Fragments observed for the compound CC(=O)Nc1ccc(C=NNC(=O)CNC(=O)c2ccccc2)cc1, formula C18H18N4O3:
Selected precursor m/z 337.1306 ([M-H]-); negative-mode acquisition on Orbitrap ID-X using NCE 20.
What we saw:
159.0555 8 / 160.0396 34 / 176.0821 38 / 177.0661 100 / 337.1298 47
